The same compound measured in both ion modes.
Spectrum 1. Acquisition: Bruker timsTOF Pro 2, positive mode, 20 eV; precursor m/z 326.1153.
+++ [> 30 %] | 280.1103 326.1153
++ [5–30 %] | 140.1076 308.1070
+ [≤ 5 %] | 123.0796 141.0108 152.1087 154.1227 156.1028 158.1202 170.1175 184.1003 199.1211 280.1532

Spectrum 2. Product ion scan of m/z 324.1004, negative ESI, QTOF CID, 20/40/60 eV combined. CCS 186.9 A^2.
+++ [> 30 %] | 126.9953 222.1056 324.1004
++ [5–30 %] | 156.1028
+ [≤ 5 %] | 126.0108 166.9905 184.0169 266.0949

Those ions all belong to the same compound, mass 325.1080 from 326.1153 as [M+H]+; 325.1077 from 324.1004 as [M-H]-.
Question: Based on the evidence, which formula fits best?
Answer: C16H20ClNO4
Question: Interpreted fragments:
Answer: from the [M+H]+ precursor, 308.1070 C16H19ClNO3+; 280.1103 C15H19ClNO2+; 152.1087 C9H14NO+; 140.1076 C8H14NO+
Question: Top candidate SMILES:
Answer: C1CN(C(=O)COc2ccc(Cl)cc2)CCCC1CC(=O)O
Question: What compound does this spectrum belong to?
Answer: 2-{1-[2-(4-chlorophenoxy)acetyl]azepan-4-yl}acetic acid
